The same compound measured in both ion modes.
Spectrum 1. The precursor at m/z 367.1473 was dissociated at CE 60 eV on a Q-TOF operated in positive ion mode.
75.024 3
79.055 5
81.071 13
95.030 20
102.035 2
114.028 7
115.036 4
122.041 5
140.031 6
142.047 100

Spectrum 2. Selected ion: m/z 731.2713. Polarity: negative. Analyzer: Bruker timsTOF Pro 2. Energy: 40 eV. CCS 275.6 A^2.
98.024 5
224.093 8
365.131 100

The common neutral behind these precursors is 366.1400 from 367.1473 as [M+H]+, 366.1393 from 731.2713 as [2M-H]-.
Which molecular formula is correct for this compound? C18H20F2N2O4
Main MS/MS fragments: from the [M+H]+ precursor, 142.047 C7H6F2N+; 140.031 C7H4F2N+; 115.036 C6H5F2+; 114.028 C6H4F2+; 81.071 C6H9+
Enter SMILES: O=C(O)C1CCC(NC(=O)C2CC(=O)N(c3ccc(F)cc3F)C2)CC1
